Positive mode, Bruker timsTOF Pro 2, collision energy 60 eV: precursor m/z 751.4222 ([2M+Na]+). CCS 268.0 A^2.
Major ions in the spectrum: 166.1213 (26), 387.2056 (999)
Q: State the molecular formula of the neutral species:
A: C20H29FN2O3
Q: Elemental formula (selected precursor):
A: C40H58F2N4NaO6+
Q: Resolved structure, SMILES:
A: COCC1(C)CCN(C(=O)NC2CC(C)(C)Oc3cc(F)ccc32)CC1
